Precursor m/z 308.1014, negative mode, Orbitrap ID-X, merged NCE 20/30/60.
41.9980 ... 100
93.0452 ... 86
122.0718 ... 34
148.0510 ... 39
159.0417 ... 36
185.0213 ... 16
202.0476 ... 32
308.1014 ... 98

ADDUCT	[M-H]-
NEUTRAL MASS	309.1089
CANDIDATE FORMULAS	C15H14F3N3O (-0.7 ppm), C10H20N3O6P (-1.0 ppm), C11H20ClN3O5 (-1.5 ppm), C8H11F4N9 (+4.3 ppm); 19 CHNOPSFCl formulas within 5 ppm
FORMULA	C15H14F3N3O
FRAGMENTS	159.0417 C8H6F3-, 148.0510 C7H6N3O-, 122.0718 C6H8N3-, 93.0452 C5H5N2-, 41.9980 CNO-
RDBE	9
SMILES	O=C(Cc1cccc(C(F)(F)F)c1)N1CCc2nc[nH]c2C1
NAME	1-{1H,4H,5H,6H,7H-IMIDAZO[4,5-C]PYRIDIN-5-YL}-2-[3-(TRIFLUOROMETHYL)PHENYL]ETHAN-1-ONE
